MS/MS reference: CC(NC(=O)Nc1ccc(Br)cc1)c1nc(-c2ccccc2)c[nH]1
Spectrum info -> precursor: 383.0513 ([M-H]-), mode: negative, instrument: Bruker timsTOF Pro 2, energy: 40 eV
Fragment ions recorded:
# dominant, 30-100%
186.1036 [C11H12N3-]
# intermediate, 5-30%
143.0615 [C9H7N2-] 169.0766 [C11H9N2-]
# minor, 0-5%
170.0843 [C11H10N2-]
